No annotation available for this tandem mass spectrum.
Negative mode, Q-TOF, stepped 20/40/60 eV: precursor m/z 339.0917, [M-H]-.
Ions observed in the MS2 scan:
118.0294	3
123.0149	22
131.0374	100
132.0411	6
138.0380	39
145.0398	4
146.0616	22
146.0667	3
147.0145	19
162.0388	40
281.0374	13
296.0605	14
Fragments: 147.0145 C8H5NS-, 145.0398 C8H5N2O-, 138.0380 C7H8NS-, 123.0149 C6H5NS-, 118.0294 C7H4NO-
Formula: C17H16N4O2S
Rdbe: 12
Groups: amide; methoxy; thioether; benzene ring
Smiles: COc1ccc(-n2cc(C(=O)Nc3cccc(SC)c3)nn2)cc1
